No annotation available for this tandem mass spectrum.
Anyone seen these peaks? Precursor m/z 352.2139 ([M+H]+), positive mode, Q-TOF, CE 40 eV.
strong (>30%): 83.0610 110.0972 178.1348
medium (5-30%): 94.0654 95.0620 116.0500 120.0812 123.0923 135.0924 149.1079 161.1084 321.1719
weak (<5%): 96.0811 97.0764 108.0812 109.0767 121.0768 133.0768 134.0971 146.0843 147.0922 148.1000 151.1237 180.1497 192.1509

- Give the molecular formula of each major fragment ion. 321.1719 C19H21N4O+, 178.1348 C10H16N3+, 161.1084 C10H13N2+, 149.1079 C9H13N2+, 135.0924 C8H11N2+, 110.0972 C7H12N+, 95.0620 C5H7N2+, 83.0610 C4H7N2+
- Proposed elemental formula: C20H25N5O
- What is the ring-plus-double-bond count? 11
- Write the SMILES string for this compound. C(#N)c1ccc(CC(=O)NCC2CCCN(C)C2c2cncn2C)cc1
